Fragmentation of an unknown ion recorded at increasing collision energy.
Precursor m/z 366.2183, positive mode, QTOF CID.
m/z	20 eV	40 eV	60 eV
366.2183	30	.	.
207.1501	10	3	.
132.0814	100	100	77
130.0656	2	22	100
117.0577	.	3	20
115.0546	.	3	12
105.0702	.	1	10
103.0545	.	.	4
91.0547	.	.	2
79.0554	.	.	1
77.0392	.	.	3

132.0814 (C9H10N+) dominates at low energy and 130.0656 (C9H8N+) at high energy.
1. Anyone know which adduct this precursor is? [M+H]+
2. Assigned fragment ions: 132.0814 C9H10N+; 130.0656 C9H8N+; 117.0577 C8H7N+; 115.0546 C9H7+
3. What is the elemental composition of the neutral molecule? C22H27N3O2
4. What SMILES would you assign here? Cc1ccc(NC(=O)C2Cc3ccccc3CN2)cc1NC(=O)C(C)(C)C
5. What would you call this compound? N-[3-(2,2-dimethylpropanamido)-4-methylphenyl]-1,2,3,4-tetrahydroisoquinoline-3-carboxamide
